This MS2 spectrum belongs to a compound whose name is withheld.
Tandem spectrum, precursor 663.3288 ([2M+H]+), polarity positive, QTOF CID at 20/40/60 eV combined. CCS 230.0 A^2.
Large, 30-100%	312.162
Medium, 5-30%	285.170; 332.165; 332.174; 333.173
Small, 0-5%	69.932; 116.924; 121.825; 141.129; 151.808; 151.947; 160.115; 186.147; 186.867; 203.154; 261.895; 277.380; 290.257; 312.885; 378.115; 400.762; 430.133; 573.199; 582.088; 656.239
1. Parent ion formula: C32H47F4N2O8+
2. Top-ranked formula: C16H23F2NO4
3. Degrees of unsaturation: 5
4. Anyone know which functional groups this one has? carboxylic acid; amide; piperidine
5. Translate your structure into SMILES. CC(F)(F)C1(C(=O)N2CCC(C3CCC(C(=O)O)O3)CC2)CC1
